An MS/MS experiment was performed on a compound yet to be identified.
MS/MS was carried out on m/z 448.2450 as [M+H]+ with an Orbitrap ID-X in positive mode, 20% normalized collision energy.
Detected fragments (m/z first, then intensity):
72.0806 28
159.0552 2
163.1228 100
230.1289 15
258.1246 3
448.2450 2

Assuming [M+H]+, what neutral mass results? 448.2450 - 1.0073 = 447.2377 Da.
A 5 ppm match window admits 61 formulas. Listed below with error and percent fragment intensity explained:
C21H33ClF3N5 +0.1 ppm, 98%
C24H29N7O2 -1.2 ppm, 100%
C23H33N3O6 +1.8 ppm, 100%
C18H35Cl2N9 -3.4 ppm, 100%
C23H33N3O6 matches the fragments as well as C24H29N7O2; still, the formula is C24H29N7O2 (-1.2 ppm, RDBE 14).
Product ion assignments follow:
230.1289 C13H16N3O+, loss of C11H14N4O
163.1228 C10H15N2+, loss of C14H15N5O2
72.0806 C4H10N+, loss of C20H20N6O2
Candidate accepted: CCCC(NC(=O)Cc1ccc(-n2cnnn2)cc1)C(=O)Nc1cccc(N2CCCC2)c1, C24H29N7O2.
